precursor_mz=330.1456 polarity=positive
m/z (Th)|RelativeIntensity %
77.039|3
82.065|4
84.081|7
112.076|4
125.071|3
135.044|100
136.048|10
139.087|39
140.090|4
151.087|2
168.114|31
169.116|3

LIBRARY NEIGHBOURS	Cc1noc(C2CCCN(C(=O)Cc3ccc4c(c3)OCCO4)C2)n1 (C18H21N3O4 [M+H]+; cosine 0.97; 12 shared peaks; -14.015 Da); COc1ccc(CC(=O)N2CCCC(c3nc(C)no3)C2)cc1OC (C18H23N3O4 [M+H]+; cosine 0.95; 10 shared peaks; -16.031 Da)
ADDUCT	[M+H]+
FORMULA	C17H19N3O4
FRAGMENTS	168.114 C8H14N3O+, 139.087 C7H11N2O+, 135.044 C8H7O2+, 112.076 C6H10NO+, 84.081 C5H10N+, 82.065 C5H8N+, 77.039 C6H5+
SMILES	Cc1noc(C2CCCN(C(=O)Cc3ccc4c(c3)OCO4)C2)n1
NAME	2-(1,3-dioxaindan-5-yl)-1-[3-(3-methyl-1,2,4-oxadiazol-5-yl)piperidin-1-yl]ethan-1-one
INSTRUMENT	Bruker timsTOF Pro 2
COLLISION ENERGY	40 eV
CCS	169.5
